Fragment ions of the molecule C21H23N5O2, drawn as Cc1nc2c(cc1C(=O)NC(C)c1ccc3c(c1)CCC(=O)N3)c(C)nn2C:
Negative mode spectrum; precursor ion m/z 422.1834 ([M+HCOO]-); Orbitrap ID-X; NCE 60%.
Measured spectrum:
low abundance: 144.045 [C9H6NO-] / 177.054. abundant: 41.998 [CNO-] / 44.998 / 145.064 [C8H7N3-] / 146.061 [C9H8NO-] / 160.087 [C9H10N3-] / 172.076 [C11H10NO-].
